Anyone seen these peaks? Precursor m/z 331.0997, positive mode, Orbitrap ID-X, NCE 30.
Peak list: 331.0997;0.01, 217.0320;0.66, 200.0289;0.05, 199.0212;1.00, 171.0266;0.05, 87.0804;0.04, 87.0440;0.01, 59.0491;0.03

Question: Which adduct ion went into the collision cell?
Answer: [M+H]+
Question: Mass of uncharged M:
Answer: 330.0926
Question: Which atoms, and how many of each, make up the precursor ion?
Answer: C18H19O4S+
Question: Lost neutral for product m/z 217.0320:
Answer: C6H10O2
Question: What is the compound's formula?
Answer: C18H18O4S
Question: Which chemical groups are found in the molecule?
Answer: ester; benzene ring; thiophene
Question: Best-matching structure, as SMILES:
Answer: CCOC(=O)C(C)(C)Oc1cccc2c3ccccc3[s+]([O-])c12
Question: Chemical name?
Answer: ethyl 2-methyl-2-[(5-oxidodibenzo[b,d]thien-4-yl)oxy]propanoate
